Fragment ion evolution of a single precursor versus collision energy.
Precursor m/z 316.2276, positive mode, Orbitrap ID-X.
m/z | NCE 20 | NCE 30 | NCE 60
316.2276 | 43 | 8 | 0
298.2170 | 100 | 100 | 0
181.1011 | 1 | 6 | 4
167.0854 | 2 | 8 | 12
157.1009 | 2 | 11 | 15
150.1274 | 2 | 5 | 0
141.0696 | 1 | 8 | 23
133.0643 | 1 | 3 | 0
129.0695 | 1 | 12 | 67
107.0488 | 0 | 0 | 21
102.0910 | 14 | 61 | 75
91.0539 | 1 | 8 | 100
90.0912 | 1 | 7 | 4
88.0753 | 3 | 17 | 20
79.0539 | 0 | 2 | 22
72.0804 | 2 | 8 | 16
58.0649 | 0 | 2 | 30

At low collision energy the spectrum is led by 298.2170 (C20H28NO+); at high energy, 91.0539 (C7H7+) takes over.
So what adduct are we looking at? [M+H]+
Which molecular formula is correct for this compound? C20H29NO2
Please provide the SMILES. C1CCC(C(O)(CC#CCN(CC)CCO)c2ccccc2)C1
